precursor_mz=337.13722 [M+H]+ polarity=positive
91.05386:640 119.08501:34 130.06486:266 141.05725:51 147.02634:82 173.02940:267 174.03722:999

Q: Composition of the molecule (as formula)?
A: C20H20N2OS
Q: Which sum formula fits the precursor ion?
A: C20H21N2OS+
Q: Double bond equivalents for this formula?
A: 12
Q: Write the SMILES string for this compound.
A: c1ccccc1C(CC)C(=O)NCc1cccnc1-c1ccsc1
Q: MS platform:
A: Orbitrap ID-X
Q: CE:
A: 60% (normalized)
